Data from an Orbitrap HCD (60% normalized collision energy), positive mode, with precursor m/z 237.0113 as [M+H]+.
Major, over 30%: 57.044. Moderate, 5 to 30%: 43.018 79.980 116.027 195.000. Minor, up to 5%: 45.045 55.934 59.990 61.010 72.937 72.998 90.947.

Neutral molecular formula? C5H8N4O3S2. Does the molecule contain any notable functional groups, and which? sulfonamide. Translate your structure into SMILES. CC(=O)N=c1sc(S(N)(=O)=O)nn1C. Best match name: methazolamide.
